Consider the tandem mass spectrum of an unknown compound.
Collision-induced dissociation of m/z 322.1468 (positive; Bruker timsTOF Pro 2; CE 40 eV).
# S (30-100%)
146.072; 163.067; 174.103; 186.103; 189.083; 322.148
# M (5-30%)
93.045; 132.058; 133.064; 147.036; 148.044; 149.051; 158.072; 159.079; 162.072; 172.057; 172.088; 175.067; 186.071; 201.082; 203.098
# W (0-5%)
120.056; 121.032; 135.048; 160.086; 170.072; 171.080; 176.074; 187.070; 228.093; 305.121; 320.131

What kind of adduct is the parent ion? [M+H]+
Neutral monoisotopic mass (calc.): 321.1390
Formula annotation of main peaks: 189.083 C11H10FN2+; 186.103 C11H12N3+; 174.103 C10H12N3+; 163.067 C9H8FN2+; 146.072 C8H8N3+
What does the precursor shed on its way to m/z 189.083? C7H7N3
What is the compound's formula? C18H16FN5
Notes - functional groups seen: aniline nitrogen, nitrile, benzene ring, pyridine, piperidine, aryl fluoride
Enter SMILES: C(#N)c1c(F)cccc1N1CCCC(c2nnc3ccccn23)C1
